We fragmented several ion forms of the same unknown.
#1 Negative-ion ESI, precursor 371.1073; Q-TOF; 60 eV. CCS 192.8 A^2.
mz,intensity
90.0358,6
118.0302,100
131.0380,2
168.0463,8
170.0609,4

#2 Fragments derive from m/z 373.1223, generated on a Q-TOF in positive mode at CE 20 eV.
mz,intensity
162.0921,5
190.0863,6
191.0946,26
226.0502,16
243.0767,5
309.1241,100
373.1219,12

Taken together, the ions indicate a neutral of 372.1146 from 371.1073 as [M-H]-; 372.1150 from 373.1223 as [M+H]+.
Q: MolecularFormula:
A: C19H20N2O4S
Q: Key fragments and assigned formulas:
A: from the [M+H]+ precursor, 309.1241 C18H17N2O3+; 243.0767 C13H11N2O3+; 226.0502 C13H8NO3+; 191.0946 C11H13NO2+; 190.0863 C11H12NO2+
Q: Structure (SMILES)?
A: N#Cc1ccccc1OCc1ccc(C(=O)NCC2(S(C)=O)CCC2)o1
